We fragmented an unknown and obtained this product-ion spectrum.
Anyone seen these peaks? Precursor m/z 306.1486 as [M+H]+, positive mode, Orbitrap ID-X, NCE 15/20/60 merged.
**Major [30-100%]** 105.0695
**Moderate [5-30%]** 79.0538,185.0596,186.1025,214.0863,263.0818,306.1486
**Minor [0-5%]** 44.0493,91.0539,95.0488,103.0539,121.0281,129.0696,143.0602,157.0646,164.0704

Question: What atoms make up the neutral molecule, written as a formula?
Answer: C20H19NO2
Question: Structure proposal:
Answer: Cc1ccc(CNC(=O)COc2cccc3ccccc23)cc1
